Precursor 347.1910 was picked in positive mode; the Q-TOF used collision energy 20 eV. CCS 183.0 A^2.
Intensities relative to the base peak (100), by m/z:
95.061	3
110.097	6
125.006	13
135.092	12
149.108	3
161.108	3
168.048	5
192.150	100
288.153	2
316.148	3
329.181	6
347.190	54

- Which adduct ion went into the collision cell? [M+H]+
- Assigned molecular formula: C18H26N4OS
- functional_groups: amide, tertiary amine, piperidine, thiophene, pyrazole
- Tentative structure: Cc1ccc(C(=O)N(C)CC2CCCN(C)C2c2cnn(C)c2)s1
- Name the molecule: N,5-dimethyl-N-{[(2R,3S)-1-methyl-2-(1-methyl-1H-pyrazol-4-yl)piperidin-3-yl]methyl}thiophene-2-carboxamide
